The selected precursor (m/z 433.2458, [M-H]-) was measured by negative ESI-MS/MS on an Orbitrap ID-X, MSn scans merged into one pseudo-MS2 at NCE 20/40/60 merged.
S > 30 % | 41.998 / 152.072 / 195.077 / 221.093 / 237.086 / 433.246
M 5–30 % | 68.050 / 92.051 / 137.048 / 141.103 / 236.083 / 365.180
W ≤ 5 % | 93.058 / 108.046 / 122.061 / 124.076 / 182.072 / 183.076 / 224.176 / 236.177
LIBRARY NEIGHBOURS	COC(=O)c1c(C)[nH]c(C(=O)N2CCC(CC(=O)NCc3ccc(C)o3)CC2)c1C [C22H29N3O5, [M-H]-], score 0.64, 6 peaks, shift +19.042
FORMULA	C22H34N4O5
FRAGMENTS	221.093 C11H13N2O3-, 195.077 C9H11N2O3-, 152.072 C8H10NO2-, 141.103 C7H13N2O-, 137.048 C7H7NO2-, 92.051 C6H6N-, 68.050 C4H6N-, 41.998 CNO-
RDBE	8
GROUPS	ester, amide, methoxy, tertiary amine, piperidine, morpholine
SMILES	C(CN1CCOCC1)NC(=O)CC1CCN(C(=O)c2[nH]c(C)c(C(=O)OC)c2C)CC1
